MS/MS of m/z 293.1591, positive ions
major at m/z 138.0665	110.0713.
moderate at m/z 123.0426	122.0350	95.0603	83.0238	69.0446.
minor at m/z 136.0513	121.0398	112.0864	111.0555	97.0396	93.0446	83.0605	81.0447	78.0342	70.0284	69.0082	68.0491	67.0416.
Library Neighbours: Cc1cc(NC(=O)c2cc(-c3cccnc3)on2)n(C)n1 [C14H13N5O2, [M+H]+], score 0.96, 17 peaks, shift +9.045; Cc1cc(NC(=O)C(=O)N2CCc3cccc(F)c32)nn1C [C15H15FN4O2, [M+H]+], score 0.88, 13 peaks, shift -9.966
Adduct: [M+H]+
Formula: C12H19F3N4O
Fragments: 138.0665 C6H8N3O+; 123.0426 C5H6F3+; 110.0713 C5H8N3+
Smiles: CCCCN(CC(F)(F)F)C(=O)Nc1cc(C)nn1C
Instrument: Bruker timsTOF Pro 2
Collision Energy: 60 eV
Ccs: 166.4
